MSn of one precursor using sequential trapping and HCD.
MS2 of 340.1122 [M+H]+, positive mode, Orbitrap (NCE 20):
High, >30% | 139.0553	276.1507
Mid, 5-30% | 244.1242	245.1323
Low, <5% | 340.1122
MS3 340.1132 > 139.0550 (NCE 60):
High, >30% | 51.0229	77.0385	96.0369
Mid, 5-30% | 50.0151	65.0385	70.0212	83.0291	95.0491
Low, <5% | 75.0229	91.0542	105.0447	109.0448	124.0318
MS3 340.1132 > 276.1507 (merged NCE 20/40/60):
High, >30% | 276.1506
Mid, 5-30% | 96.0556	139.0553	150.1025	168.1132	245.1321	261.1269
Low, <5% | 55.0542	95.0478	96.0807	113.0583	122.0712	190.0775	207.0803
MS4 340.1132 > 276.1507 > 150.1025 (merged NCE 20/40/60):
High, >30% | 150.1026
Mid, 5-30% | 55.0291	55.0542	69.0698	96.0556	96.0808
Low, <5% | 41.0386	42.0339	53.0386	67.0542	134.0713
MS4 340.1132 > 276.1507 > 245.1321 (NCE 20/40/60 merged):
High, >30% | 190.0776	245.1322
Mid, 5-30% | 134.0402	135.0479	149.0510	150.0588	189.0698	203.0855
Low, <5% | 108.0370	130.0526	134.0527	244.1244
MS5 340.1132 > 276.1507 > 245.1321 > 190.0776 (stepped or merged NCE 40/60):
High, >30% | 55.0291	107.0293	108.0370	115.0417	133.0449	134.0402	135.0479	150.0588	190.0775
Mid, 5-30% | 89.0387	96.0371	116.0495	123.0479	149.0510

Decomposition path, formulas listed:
C15H19FN3O3S+ -(C7H11N3O2S)-> C8H8FO+
1. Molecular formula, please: C15H18FN3O3S
2. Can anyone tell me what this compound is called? 3-[(3-fluoro-4-methoxyphenyl)methanesulfonyl]-5H,6H,7H,8H,9H-[1,2,4]triazolo[4,3-a]azepine
3. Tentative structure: COc1ccc(CS(=O)(=O)c2nnc3n2CCCCC3)cc1F
